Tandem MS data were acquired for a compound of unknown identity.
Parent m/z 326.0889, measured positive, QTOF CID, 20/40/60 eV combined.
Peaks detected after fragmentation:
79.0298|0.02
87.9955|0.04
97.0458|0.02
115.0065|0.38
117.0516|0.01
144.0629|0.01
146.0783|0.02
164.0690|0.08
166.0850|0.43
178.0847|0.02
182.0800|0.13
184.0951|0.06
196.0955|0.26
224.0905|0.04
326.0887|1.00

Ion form [M+H]+; neutral M computed as 326.0889 - 1.0073 = 325.0816.
formula_candidates=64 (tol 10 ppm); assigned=C12H15ClF3N3O2; error=+3.5 ppm; rdbe=5
Reading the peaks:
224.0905 C9H13F3NO2+, loss of C3H3ClN2
196.0955 C8H13F3NO+, loss of C4H3ClN2O
184.0951 C7H13F3NO+, loss of C5H3ClN2O
182.0800 C7H11F3NO+, loss of C5H5ClN2O
166.0850 C7H11F3N+, loss of C5H5ClN2O2
164.0690 C7H9F3N+, loss of C5H7ClN2O2
Fragment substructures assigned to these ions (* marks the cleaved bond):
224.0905 *CC(=O)N1CCC(CO)(C(F)(F)F)CC1
184.0951 *N1CCC(CO)(C(F)(F)F)CC1
182.0800 *N1CCC(CO)(C(F)(F)F)CC1
166.0850 *CC1(C(F)(F)F)CCN(*)CC1
Note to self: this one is c1nn(CC(=O)N2CCC(CO)(C(F)(F)F)CC2)cc1Cl, C12H15ClF3N3O2.
